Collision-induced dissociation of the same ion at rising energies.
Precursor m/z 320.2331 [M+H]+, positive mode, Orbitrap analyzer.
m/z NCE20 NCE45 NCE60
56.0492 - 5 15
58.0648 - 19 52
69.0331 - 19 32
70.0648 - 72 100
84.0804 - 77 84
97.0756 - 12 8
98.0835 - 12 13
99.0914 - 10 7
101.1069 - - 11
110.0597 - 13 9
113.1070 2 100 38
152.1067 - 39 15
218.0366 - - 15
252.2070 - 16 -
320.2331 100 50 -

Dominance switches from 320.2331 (C18H30N3O2+) to 70.0648 (C4H8N+) across the collision energy range.
fragments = 252.2070 C14H26N3O+, 152.1067 C9H14NO+, 113.1070 C6H13N2+, 110.0597 C6H8NO+, 101.1069 C5H13N2+, 99.0914 C5H11N2+, 98.0835 C5H10N2+, 97.0756 C5H9N2+
formula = C18H29N3O2
smiles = C1(C(=O)N2CCC(OCC#CCN3CCN(C)CC3)CC2)CC1
